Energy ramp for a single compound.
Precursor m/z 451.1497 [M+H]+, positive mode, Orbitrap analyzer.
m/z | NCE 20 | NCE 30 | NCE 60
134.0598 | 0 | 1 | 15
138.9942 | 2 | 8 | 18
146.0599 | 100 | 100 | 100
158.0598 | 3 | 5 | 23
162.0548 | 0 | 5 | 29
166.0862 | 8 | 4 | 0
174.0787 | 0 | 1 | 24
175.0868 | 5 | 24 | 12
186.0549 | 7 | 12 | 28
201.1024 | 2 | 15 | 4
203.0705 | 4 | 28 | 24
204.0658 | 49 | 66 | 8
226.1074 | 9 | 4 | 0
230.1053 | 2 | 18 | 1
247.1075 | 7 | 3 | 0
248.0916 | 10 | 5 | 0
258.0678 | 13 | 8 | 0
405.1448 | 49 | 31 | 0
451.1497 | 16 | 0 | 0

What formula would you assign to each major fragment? 405.1448 C23H21N2O5+, 230.1053 C13H14N2O2+, 204.0658 C11H10NO3+, 203.0705 C12H11O3+, 201.1024 C12H13N2O+, 186.0549 C11H8NO2+, 175.0868 C10H11N2O+, 174.0787 C10H10N2O+
Candidate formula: C24H22N2O7
Chemical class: Organoheterocyclic compounds > Indoles and derivatives > Tryptamines and derivatives
Give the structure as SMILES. c1cc2[nH]cc(CC(NC(=O)C(C)Oc3ccc4c(C)cc(=O)oc4c3)C(=O)O)c2cc1O
Identify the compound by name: 5-hydroxy-N-{2-[(4-methyl-2-oxo-2H-chromen-7-yl)oxy]propanoyl}tryptophan
